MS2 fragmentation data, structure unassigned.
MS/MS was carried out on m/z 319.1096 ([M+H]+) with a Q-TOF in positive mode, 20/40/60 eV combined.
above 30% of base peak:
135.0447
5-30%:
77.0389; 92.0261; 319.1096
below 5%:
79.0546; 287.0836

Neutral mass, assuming [M+H]+: 319.1096 - 1.0073 = 318.1023 Da.
Mass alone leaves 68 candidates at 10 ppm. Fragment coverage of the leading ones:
C18H19ClO3 +0.2 ppm, 100%
C17H19O4P +0.7 ppm, 100%
C16H15FN2O4 +2.3 ppm, 100%
Explained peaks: C16H15FN2O4 ties C18H19ClO3. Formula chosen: C16H15FN2O4 (+2.3 ppm, RDBE 10).
Assigned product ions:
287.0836 C15H12FN2O3+, loss of methanol (CH4O)
92.0261 C6H4O+, loss of C10H12FN2O3
77.0389 C6H5+, loss of C10H11FN2O4; phenyl
Cleaved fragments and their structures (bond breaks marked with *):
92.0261 *Oc1ccccc1*
77.0389 *c1ccccc1*
Verdict: methyl N-[2-fluoro-5-(2-methoxybenzamido)phenyl]carbamate, formula C16H15FN2O4, SMILES COC(=O)Nc1cc(NC(=O)c2ccccc2OC)ccc1F.
